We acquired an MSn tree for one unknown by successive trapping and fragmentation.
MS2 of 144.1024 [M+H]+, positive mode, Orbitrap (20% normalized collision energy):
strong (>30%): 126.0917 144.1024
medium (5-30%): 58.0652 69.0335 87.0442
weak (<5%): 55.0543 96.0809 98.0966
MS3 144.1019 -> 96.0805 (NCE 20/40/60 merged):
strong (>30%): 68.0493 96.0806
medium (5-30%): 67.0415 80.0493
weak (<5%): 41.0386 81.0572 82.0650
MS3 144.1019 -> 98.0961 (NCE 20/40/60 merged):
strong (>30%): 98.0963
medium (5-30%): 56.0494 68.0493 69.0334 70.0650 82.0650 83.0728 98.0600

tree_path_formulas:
C7H14NO2+ -(CH4O2)-> C6H10N+
C7H14NO2+ -(CH2O2)-> C6H12N+
Formula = C7H13NO2
Smiles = C1(C(=O)O)CCNC1CC
